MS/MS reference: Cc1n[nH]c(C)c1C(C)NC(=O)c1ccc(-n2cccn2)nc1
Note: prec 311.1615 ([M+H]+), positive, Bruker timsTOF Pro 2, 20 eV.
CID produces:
up to 5%:
97.0767,172.0510
5 to 30%:
215.0936
over 30%:
123.0924,189.0780,311.1623
